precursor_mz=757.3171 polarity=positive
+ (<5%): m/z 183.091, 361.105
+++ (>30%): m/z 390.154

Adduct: [2M+Na]+
Formula: C19H21N5O3
Smiles: Cc1cccc(N(CCC(N)=O)C(=O)c2cc(Cn3cc(C)cn3)on2)c1
Instrument: Bruker timsTOF Pro 2
Collision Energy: stepped 20/40/60 eV
Ccs: 263.4
